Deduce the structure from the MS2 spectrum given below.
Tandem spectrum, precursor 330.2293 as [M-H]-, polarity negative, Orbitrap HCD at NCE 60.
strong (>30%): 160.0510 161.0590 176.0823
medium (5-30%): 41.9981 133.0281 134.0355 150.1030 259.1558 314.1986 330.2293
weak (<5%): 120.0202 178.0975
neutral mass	331.2372
neutral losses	C4H9N (pyrrolidine) to 259.1558
formula	C18H29N5O
groups	tertiary amine, urea, piperidine, pyrrolidine, pyrimidine
smiles	CC(C)(C)c1ncc(NC(=O)N2CCCC(N3CCCC3)C2)cn1
